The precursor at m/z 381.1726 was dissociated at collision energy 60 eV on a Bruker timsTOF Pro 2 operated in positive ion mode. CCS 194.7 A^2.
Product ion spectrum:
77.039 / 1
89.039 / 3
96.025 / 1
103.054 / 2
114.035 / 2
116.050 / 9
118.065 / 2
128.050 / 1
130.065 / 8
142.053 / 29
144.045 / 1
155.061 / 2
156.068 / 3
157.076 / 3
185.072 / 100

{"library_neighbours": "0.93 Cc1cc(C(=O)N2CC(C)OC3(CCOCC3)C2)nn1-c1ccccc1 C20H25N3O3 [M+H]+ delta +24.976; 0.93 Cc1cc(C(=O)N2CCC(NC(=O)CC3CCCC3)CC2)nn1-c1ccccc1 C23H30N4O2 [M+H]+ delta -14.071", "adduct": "[M+H]+", "candidate_formulas": "C21H21FN4O2 (+1.2 ppm), C17H30Cl2F4 (-2.0 ppm), C13H26ClFN8S (-5.4 ppm), C11H25FN10S2 (-9.4 ppm), C20H29ClN2OS (-9.4 ppm); 96 CHNOPSFCl formulas within 10 ppm", "formula": "C21H21FN4O2", "smiles": "Cc1cc(C(=O)N2CCC(Oc3ncccc3F)CC2)nn1-c1ccccc1"}
